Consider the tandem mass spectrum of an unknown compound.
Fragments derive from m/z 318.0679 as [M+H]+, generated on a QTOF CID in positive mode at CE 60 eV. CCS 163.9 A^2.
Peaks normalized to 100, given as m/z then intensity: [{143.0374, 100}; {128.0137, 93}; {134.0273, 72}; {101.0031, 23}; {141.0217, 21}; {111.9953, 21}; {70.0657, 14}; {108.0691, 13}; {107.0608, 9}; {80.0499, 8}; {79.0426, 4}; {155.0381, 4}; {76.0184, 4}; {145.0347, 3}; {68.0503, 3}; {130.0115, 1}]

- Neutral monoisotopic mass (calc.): 317.0601
- Precursor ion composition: C12H17ClN3O3S+
- Which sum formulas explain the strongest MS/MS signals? 143.0374 C6H8ClN2+; 141.0217 C6H6ClN2+; 134.0273 C4H8NO2S+; 128.0137 C8H2NO+; 111.9953 C5H3ClN+; 108.0691 C6H8N2+; 107.0608 C6H7N2+; 70.0657 C4H8N+
- Fragment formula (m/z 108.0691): C6H8N2+
- What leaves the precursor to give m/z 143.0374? C6H9NO3S
- Molecular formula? C12H16ClN3O3S
- Total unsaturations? 6
- List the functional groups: amide; sulfonamide; pyridine; aryl chloride
- Structure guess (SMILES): CN(C(=O)CCN1CCCS1(=O)=O)c1ccc(Cl)cn1
- Name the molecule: N-(5-chloropyridin-2-yl)-3-(1,1-dioxo-1lambda6,2-thiazolidin-2-yl)-N-methylpropanamide
